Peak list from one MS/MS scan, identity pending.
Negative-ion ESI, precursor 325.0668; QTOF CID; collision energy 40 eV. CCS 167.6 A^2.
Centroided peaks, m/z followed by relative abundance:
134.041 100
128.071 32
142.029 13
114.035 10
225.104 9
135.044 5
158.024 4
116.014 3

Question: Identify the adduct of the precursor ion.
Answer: [M-H]-
Question: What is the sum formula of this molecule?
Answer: C14H15FN2O4S
Question: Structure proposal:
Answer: CC1(C(=O)O)CCCN1S(=O)(=O)Cc1cc(C#N)ccc1F
